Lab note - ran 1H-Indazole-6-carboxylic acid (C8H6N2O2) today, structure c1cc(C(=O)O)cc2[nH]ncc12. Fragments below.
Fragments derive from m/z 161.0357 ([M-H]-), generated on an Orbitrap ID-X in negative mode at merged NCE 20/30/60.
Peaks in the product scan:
       m/z     Height Annotation
   117.046        100    C7H5N2-
   161.035         22  C8H5N2O2-
    90.035          9
    50.003          7
